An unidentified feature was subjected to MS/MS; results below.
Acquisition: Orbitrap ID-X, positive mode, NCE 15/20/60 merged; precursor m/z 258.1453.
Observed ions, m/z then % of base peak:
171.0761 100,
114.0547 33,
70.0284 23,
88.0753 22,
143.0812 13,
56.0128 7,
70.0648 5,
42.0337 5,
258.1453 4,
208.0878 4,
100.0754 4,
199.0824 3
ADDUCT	[M+H]+
FORMULA	C11H19N3O4
RDBE	4
GROUPS	amide, urea, morpholine
SMILES	O=C(CNC(=O)N1CCOCC1)N1CCOCC1
NAME	N-[2-(morpholin-4-yl)-2-oxoethyl]morpholine-4-carboxamide
